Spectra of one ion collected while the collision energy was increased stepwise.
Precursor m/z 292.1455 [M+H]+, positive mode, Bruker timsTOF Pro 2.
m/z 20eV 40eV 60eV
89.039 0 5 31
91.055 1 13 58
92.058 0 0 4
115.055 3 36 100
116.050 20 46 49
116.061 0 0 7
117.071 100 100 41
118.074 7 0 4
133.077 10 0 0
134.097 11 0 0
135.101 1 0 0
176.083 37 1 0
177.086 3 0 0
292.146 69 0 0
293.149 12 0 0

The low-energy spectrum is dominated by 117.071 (C9H9+), the high-energy spectrum by 115.055 (C9H7+).
fragments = 176.083 C9H10N3O+, 134.097 C9H12N+, 133.077 C8H9N2+, 117.071 C9H9+, 116.050 C8H6N+, 115.055 C9H7+, 91.055 C7H7+, 89.039 C7H5+
formula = C18H17N3O
smiles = N#Cc1ccc(CNC(=O)NC2Cc3ccccc3C2)cc1
